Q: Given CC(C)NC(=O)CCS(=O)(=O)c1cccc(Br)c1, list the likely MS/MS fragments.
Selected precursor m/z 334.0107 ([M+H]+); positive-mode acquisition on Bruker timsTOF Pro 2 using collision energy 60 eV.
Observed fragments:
> (96.0034,100%) <C5H4S+>
> (154.9500,30%) <C6H4Br+>
> (174.9215,35%) <C5H4BrS+>
> (202.9162,17%) <C6H4BrOS+>
Ion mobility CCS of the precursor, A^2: 168.9
